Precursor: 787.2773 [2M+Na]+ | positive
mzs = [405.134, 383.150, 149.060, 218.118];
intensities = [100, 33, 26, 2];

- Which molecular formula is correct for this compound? C20H19FN4O3
- Fragment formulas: 149.060 C9H9O2+
- Structure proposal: CCOc1ccccc1C(=O)N1CCCC1c1nc(-c2ccc(F)cn2)no1
- Instrument: Bruker timsTOF Pro 2
- Collision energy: 40 eV
- Collision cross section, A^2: 256.8
